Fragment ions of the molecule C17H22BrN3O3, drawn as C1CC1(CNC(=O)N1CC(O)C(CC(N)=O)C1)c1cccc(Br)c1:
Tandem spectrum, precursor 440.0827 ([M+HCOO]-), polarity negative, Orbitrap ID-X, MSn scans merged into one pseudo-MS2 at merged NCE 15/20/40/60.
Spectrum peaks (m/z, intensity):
+ (up to 5%): 123.056
++ (5 to 30%): 41.998	125.072	189.087	440.082
+++ (over 30%): 44.998	143.082	394.077
